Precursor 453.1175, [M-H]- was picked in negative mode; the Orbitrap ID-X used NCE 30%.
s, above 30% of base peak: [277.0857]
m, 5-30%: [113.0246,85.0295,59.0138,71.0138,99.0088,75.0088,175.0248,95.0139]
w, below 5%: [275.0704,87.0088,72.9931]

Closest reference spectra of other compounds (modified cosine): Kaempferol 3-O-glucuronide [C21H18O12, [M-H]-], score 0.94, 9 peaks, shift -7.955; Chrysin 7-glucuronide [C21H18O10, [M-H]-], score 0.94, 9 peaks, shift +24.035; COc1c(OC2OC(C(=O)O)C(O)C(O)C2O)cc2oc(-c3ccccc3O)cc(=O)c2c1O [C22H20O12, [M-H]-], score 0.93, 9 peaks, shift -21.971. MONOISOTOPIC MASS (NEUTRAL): 454.1264. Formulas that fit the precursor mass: C21H19F5N4S (-0.6 ppm), C18H15FN10O4 (-3.1 ppm), C24H22O9 (-3.5 ppm), C14H24F5N4O3PS (+4.6 ppm); 163 CHNOPSFCl formulas within 5 ppm. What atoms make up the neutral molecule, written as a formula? C24H22O9. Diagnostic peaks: 175.0248 = glucuronate minus water; 113.0246 = hexuronic-acid or hexose ring fragment; 59.0138 = acetate or sugar cross-ring ion. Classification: Benzene and substituted derivatives / Terphenyls. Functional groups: carboxylic acid, phenol, alcohol, glycoside, benzene ring. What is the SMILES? O=C(O)C1OC(Oc2c(-c3ccccc3)cc(O)c(-c3ccccc3)c2O)C(O)C(O)C1O. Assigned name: Echoside C.
